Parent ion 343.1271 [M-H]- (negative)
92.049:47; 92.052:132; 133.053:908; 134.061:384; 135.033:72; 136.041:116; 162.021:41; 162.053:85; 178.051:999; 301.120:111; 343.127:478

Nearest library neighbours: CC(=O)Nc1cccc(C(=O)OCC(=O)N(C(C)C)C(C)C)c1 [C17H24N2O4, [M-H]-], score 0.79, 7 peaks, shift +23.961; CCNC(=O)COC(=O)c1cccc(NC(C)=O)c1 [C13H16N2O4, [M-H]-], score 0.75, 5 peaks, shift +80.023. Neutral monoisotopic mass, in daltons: 344.1348. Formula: C16H19F3N2O3. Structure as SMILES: CC(=O)Nc1ccc(C(=O)OC2CCN(CC(F)(F)F)CC2)cc1. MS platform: Bruker timsTOF Pro 2. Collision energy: 40 eV. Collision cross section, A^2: 201.4.
